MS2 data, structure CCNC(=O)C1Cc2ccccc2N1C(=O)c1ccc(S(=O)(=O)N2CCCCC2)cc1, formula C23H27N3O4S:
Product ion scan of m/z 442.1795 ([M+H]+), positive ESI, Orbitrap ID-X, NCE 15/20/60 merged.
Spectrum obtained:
major (above 30% of base peak)	188.1069, 252.0689, 369.1263
moderate (5-30%)	105.0333, 118.0648, 132.0477, 397.1218, 442.1798
minor (below 5%)	95.0490, 160.1120
